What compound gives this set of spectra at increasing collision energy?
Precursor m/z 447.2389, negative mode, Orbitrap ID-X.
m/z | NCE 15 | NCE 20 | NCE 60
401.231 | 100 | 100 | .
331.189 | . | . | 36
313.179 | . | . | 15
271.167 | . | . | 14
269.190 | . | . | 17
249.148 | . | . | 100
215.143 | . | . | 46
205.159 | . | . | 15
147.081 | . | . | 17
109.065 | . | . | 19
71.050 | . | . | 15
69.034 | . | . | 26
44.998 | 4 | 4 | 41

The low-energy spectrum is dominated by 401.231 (C24H33O5-), the high-energy spectrum by 249.148 (C15H21O3-).
ADDUCT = [M+HCOO]-
FORMULA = C24H34O5
SMILES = C(CC(=O)O)C(C)C1CCC2C3C(=O)CC4CC(=O)CCC4(C)C3CC(=O)C12C
NAME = dehydrocholic acid
